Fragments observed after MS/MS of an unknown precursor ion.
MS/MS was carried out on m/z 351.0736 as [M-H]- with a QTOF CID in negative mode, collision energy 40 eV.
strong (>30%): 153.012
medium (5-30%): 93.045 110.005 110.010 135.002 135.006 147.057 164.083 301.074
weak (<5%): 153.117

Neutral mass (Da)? 352.0806. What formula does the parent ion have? C15H13F2N4O2S-. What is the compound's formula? C15H14F2N4O2S. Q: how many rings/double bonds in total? 10. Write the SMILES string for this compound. O=C(CCNC(=O)c1cccnc1SC(F)F)Nc1ccncc1.
